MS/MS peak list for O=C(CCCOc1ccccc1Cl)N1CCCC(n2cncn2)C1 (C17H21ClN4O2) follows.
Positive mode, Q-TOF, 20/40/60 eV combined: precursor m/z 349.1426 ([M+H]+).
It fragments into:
[
(84.081 100) C5H10N+
(349.143 27) C17H22ClN4O2+
(221.140 21) C11H17N4O+
(280.110 20) C15H19ClNO2+
(152.107 8) C9H14NO+
(153.113 7) C7H13N4+
(69.033 3) C4H5O+
]
Collision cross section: 168.4
